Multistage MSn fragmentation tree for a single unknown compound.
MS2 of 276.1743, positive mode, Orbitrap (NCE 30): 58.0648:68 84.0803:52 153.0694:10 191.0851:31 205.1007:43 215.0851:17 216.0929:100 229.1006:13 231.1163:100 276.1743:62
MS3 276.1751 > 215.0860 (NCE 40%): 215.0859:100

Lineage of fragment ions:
C20H22N+ -(C3H11N)-> C17H11+
adduct	[M+H]+
formula	C20H21N
class	Benzenoids > Dibenzocycloheptenes
smiles	CN(C)CCC=C1c2ccccc2C=Cc2ccccc21
name	cyclobenzaprine
